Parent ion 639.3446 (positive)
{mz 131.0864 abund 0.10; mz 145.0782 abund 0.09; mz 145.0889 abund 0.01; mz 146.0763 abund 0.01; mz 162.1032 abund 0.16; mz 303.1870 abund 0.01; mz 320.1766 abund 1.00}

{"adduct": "[2M+H]+", "formula": "C20H21N3O", "smiles": "O=C(NCCc1c[nH]c2ncccc12)C1CCCc2ccccc21", "instrument": "Bruker timsTOF Pro 2", "collision_energy": "stepped 20/40/60 eV", "ccs": "245.0"}
